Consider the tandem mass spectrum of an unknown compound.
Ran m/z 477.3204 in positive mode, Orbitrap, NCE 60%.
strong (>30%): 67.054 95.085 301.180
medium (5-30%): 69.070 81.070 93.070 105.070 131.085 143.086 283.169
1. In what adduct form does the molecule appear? [M+H-H2O]+
2. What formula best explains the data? C28H46O7
3. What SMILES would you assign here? CC(C)C(C)(O)CC(O)C(C)(O)C1CCC2(O)C3=CC(=O)C4CC(O)C(O)CC4(C)C3CCC12C
4. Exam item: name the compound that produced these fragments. Panuosterone
